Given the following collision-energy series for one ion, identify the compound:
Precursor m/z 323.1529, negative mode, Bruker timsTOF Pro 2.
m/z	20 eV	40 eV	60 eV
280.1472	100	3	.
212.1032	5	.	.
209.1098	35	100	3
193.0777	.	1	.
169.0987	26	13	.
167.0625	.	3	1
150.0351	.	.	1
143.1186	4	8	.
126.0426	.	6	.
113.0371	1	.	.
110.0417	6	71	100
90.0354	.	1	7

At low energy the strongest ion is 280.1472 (C14H19FN3O2-), but at high energy 110.0417 (C6H5FN-) outgrows it.
ADDUCT	[M-H]-
FRAGMENTS	280.1472 C14H19FN3O2-, 209.1098 C11H14FN2O-, 169.0987 C8H13N2O2-, 110.0417 C6H5FN-
FORMULA	C15H21FN4O3
SMILES	CC(NC(N)=O)C(=O)N(CC(=O)Nc1ccc(F)cc1)C(C)C
